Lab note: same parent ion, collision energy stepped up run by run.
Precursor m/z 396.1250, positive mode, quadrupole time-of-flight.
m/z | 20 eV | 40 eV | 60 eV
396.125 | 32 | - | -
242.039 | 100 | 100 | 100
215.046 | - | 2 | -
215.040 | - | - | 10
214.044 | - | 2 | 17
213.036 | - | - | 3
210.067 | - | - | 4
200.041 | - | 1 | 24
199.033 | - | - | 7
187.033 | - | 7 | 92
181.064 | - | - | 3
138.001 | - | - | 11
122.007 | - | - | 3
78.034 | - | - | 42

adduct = [M+H]+
formula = C18H17N7O2S
smiles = O=C(Nc1c(-c2cccs2)nc2ccccn12)NC1COCC1n1ccnn1
